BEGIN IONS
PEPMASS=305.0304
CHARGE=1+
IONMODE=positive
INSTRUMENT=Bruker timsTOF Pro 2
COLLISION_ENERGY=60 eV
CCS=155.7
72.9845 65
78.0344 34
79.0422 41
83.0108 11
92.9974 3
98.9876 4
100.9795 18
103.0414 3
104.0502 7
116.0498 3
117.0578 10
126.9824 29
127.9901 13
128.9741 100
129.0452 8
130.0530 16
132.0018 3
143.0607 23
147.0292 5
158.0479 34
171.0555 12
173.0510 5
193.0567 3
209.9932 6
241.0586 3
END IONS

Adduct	[M+H]+
Formula	C12H8ClF3N2O2
Smiles	O=C(c1ccc(Cl)o1)N(CC(F)(F)F)c1ccccn1
Name	5-chloro-N-(pyridin-2-yl)-N-(2,2,2-trifluoroethyl)furan-2-carboxamide
